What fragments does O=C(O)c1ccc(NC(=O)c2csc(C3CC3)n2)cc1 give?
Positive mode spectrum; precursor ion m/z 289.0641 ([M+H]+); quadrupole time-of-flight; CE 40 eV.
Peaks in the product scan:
x=271.054 y=55 = C14H11N2O2S+; x=204.013 y=26; x=170.028 y=34; x=152.017 y=1000 = C7H6NOS+; x=124.023 y=305 = C6H6NS+; x=120.045 y=285 = C7H6NO+; x=97.012 y=219; x=92.051 y=89 = C6H6N+; x=80.051 y=67
CCS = 170.9
